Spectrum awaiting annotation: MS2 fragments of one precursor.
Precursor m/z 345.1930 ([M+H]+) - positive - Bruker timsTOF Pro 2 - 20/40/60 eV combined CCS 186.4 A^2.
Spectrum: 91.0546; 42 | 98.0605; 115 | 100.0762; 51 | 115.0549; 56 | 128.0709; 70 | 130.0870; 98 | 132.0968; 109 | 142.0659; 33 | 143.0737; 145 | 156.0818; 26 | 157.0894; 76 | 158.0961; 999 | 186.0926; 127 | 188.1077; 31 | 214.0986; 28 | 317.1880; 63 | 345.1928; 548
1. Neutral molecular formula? C18H24N4O3
2. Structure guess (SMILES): COCC1COCCN1C(=O)Cc1nnn(-c2ccc(C)cc2)c1C
